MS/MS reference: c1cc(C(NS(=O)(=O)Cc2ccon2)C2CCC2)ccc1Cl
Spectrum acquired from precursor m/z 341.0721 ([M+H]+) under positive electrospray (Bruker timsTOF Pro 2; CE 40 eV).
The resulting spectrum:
ProductMz	RA %	Annotation
82.029	10	C4H4NO+
90.047	3	C7H6+
125.016	100	C7H6Cl+
163.015	3
163.022	6
179.058	3
179.062	5	C11H12Cl+
179.066	4
180.071	3
